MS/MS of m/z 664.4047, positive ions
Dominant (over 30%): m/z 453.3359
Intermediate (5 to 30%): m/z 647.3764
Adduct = [M+NH4]+
Formula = C36H54O10
Fragments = 647.3764 C36H55O10+, 453.3359 C30H45O3+
Neutral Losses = H3N (ammonia from the adduct) to 647.3764
Np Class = Terpenoids; Triterpenoids
Smiles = CC1(C(=O)O)CCC2(C)CCC3(C)C(=CC(=O)C4C5(C)CCC(OC6OC(C(=O)O)C(O)C(O)C6O)C(C)(C)C5CCC43C)C2C1
Name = Monoglucuronylglycyrrhetinic acid
Reported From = Glycyrrhiza uralensis, Glycyrrhiza inflata, Glycyrrhiza glabra
Instrument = Orbitrap ID-X
Collision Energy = NCE 20%
